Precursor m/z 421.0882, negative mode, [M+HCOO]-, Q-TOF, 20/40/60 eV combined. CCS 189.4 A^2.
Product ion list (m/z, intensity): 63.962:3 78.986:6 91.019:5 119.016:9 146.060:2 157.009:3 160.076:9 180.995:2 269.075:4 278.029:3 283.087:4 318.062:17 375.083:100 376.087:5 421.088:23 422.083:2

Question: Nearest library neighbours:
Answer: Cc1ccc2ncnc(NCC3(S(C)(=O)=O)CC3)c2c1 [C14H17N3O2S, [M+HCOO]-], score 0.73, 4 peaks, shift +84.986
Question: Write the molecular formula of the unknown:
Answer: C15H18F2N2O5S
Question: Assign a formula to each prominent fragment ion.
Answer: 375.083 C15H17F2N2O5S-, 119.016 C4H7O2S-, 78.986 CH3O2S-
Question: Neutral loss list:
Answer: CH2O2 (formic acid from the adduct) to 375.083
Question: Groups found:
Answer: amide; sulfone; tertiary amine; benzene ring
Question: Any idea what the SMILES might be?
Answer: CNC(=O)CC1CS(=O)(=O)CCN1Cc1cccc2c1OC(F)(F)O2
